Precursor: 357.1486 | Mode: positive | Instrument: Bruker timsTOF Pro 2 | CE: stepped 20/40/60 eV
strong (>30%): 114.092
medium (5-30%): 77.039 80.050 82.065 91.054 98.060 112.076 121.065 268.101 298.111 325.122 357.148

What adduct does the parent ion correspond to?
[M+H]+
Formulas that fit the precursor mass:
C16H22ClFN4O2 (-0.6 ppm), C16H24N2O5S (+2.1 ppm), C19H20F4O2 (+3.9 ppm), C11H22F2N6O3S (-8.1 ppm); 78 CHNOPSFCl formulas within 10 ppm
Anyone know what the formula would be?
C16H24N2O5S
What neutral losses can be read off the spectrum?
CH4O (methanol) to 325.122
Marker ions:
77.039 = phenyl
2D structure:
CCOc1cccc(S(=O)(=O)N2CCCC2(COC)C(=O)NC)c1
